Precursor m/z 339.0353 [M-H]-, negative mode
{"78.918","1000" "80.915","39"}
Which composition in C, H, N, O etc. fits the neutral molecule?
C14H17BrN2O3
Fragment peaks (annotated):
78.918 Br-
Calc. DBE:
7
Detected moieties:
carboxylic acid, amide, pyridine, piperidine, aryl bromide
Structure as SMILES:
O=C(O)CCC1CCCCN1C(=O)c1ccc(Br)cn1
What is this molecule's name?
3-[1-(5-bromopyridine-2-carbonyl)piperidin-2-yl]propanoic acid
Which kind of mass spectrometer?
Bruker timsTOF Pro 2
Energy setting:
60 eV
CCS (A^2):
180.1
